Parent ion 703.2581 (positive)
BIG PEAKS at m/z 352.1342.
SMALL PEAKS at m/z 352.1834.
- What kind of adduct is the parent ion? [2M+H]+
- Anyone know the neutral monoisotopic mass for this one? 351.1253
- Assigned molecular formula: C16H21N3O4S
- Which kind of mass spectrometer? Bruker timsTOF Pro 2
- Collision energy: 20 eV
- Collision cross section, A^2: 250.4
